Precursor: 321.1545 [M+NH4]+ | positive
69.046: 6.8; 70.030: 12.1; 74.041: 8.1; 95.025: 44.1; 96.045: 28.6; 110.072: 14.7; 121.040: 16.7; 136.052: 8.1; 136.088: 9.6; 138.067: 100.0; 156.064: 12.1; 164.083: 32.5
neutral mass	303.1219
candidate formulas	C11H21F3NO3P (-1.5 ppm), C15H20ClF2NO (+1.7 ppm), C15H17N3O4 (-4.1 ppm), C11H21N5OS2 (+6.3 ppm); 35 CHNOPSFCl formulas within 10 ppm
formula	C15H17N3O4
name	2-methoxy-4-[3-(1-methyl-1H-pyrazol-4-yl)propanamido]benzoic acid
smiles	COc1cc(NC(=O)CCc2cnn(C)c2)ccc1C(=O)O
instrument	Bruker timsTOF Pro 2
collision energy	60 eV
ccs	173.1
